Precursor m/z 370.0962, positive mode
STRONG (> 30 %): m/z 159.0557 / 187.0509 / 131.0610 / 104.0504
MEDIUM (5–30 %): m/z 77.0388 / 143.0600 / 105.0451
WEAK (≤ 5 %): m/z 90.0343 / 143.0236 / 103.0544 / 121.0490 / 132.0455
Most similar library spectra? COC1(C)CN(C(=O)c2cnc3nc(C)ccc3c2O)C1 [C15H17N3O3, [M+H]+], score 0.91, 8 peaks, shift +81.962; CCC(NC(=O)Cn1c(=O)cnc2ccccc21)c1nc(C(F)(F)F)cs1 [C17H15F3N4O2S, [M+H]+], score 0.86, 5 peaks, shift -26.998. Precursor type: [M+H]+. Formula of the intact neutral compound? C19H16ClN3O3. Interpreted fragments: 187.0509 C10H7N2O2+; 159.0557 C9H7N2O+; 143.0600 C9H7N2+; 131.0610 C8H7N2+; 77.0388 C6H5+. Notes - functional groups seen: amide; benzene ring; pyridine; aryl chloride. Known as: 3-[3-(2-chlorophenoxy)azetidine-1-carbonyl]-7-methyl-1,8-naphthyridin-4-ol. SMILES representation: Cc1ccc2c(O)c(C(=O)N3CC(Oc4ccccc4Cl)C3)cnc2n1. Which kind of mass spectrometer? Bruker timsTOF Pro 2. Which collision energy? 60 eV. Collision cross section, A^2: 257.2.
